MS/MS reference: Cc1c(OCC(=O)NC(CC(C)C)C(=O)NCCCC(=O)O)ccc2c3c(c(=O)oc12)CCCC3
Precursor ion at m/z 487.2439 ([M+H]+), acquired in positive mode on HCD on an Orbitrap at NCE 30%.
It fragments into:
86.0599 (85) C4H8NO+
86.0963 (138) C5H12N+
87.0440 (168) C4H7O2+
98.0964 (64) C6H12N+
104.0705 (999) C4H10NO2+
243.1017 (56) C15H15O3+
271.0966 (31) C16H15O4+
300.1235 (24) C17H18NO4+
356.1859 (559) C21H26NO4+
384.1809 (61) C22H26NO5+
